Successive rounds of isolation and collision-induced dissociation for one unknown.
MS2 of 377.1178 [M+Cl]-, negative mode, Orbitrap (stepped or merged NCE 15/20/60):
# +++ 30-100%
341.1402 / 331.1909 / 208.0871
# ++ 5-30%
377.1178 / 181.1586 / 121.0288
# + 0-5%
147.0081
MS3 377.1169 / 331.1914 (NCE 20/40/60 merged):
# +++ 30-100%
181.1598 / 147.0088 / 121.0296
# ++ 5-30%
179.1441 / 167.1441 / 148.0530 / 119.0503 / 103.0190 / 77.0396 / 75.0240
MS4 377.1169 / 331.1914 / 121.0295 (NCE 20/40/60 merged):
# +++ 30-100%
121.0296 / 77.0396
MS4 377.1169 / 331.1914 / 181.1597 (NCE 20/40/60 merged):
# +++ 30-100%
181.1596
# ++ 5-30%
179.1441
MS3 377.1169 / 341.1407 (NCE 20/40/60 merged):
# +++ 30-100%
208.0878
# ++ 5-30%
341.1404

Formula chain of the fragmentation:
C21H18ClN4O-, minus ClH gives C21H17N4O-
{"formula": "C21H18N4O", "smiles": "O=C(NCc1ccccc1)Nc1c(-c2ccccc2)nc2ccccn12", "name": "1-BENZYL-3-{2-PHENYLIMIDAZO[1,2-A]PYRIDIN-3-YL}UREA"}
